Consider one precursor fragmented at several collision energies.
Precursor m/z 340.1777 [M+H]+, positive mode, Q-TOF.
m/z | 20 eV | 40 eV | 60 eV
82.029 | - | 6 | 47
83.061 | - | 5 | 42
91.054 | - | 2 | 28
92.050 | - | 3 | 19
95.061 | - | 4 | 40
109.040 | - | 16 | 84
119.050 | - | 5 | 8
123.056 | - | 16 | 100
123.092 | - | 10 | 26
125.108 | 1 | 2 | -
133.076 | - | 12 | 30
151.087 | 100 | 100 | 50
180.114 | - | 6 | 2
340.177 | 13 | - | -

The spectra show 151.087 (C8H11N2O+) as the strongest signal at low energy, with 123.056 (C6H7N2O+) taking its place at high energy.
fragments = 151.087 C8H11N2O+; 133.076 C8H9N2+; 123.092 C7H11N2+; 123.056 C6H7N2O+; 109.040 C5H5N2O+; 92.050 C6H6N+; 91.054 C7H7+; 83.061 C4H7N2+
formula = C18H21N5O2
smiles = Cc1ccccc1-c1nc(CNC(=O)c2cn(C)nc2C(C)C)no1
name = 1-methyl-N-{[5-(2-methylphenyl)-1,2,4-oxadiazol-3-yl]methyl}-3-(propan-2-yl)-1H-pyrazole-4-carboxamide
